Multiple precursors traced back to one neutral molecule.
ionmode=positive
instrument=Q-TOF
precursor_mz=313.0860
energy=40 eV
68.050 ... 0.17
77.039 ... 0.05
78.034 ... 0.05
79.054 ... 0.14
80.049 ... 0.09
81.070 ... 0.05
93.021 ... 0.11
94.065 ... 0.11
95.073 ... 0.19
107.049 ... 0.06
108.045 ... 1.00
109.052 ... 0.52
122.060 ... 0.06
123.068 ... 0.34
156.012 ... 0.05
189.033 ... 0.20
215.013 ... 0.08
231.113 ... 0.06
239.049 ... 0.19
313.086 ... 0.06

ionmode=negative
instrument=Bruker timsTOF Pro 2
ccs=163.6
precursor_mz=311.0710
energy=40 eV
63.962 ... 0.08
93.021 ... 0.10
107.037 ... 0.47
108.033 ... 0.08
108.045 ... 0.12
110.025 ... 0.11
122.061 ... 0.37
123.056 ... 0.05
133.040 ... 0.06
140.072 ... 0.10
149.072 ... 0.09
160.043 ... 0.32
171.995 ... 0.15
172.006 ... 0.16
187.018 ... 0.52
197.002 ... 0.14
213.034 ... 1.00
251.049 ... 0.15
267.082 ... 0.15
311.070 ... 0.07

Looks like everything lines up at 312.0787 from 313.0860 as [M+H]+, 312.0783 from 311.0710 as [M-H]- neutral.
Formula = C13H16N2O5S
Fragments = from the [M+H]+ precursor, 239.049 C10H11N2O3S+; 189.033 C6H9N2O3S+; 123.068 C7H9NO+; 109.052 C6H7NO+; 108.045 C6H6NO+
Smiles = COc1cncc(S(=O)(=O)N2C3CCC2C(C(=O)O)C3)c1
